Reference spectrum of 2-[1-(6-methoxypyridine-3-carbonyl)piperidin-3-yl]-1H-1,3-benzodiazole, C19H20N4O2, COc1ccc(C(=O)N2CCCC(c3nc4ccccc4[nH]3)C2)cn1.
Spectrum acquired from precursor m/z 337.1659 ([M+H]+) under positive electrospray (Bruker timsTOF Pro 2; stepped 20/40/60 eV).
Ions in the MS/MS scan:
80.050 0.03
93.021 0.04
95.013 0.12
108.045 0.12
136.040 0.93
170.084 0.02
185.108 0.11
337.167 1.00
